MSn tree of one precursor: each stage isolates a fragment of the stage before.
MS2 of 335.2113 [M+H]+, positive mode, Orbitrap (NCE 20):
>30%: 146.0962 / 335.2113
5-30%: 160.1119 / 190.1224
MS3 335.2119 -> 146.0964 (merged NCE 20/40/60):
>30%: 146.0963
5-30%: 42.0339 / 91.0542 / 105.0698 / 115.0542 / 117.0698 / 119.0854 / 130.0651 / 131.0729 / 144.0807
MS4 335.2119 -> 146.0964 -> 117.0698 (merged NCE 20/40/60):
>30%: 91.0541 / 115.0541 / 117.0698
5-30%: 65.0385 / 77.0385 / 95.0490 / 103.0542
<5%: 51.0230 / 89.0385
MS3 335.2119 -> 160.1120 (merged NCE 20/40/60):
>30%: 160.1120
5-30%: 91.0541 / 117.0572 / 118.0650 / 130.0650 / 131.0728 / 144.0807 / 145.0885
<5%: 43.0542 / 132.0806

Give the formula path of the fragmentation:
C22H27N2O+ -(C12H15NO)-> C10H12N+ -(CH3N)-> C9H9+
C22H27N2O+ -(C11H13NO)-> C11H14N+
What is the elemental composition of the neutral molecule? C22H26N2O. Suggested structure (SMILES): Cc1c(C)n(CC(O)CN2CCc3ccccc3C2)c2ccccc12.
